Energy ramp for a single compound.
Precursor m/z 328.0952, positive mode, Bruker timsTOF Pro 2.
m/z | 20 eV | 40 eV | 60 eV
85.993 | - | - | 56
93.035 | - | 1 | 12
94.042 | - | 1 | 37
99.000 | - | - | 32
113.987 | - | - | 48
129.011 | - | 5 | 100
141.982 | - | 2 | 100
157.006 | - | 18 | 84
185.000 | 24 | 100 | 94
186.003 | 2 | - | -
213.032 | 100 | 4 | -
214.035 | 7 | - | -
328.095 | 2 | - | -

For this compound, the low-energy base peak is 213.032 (C10H10ClO3+) and the high-energy base peak is 129.011 (C6H6ClO+).
Precursor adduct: [M+H]+. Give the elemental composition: C15H18ClNO5. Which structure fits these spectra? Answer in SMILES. CCOc1c(Cl)cc(C(=O)N2CCCC2C(=O)O)cc1OC.
